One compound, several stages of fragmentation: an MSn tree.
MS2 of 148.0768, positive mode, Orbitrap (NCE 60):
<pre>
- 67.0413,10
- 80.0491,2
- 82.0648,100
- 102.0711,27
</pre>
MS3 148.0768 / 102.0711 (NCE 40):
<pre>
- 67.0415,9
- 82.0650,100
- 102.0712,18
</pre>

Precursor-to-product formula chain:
C6H11FNO2+, minus CH2O2 gives C5H9FN+
Adduct: [M+H]+
Molecular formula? C6H10FNO2
Proposed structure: CN1CC(F)CC1C(=O)O
